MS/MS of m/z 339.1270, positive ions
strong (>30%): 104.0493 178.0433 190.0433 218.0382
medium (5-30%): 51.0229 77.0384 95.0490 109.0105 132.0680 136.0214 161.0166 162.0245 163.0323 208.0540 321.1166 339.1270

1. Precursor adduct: [M+H]+
2. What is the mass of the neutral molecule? 338.1201
3. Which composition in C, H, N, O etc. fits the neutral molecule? C18H18N4OS
4. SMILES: Cc1ccc(NC(=O)CSc2ncn(-c3ccccc3)n2)c(C)c1
5. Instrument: Orbitrap ID-X, MSn scans merged into one pseudo-MS2
6. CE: NCE 15/20/30/40/60 merged
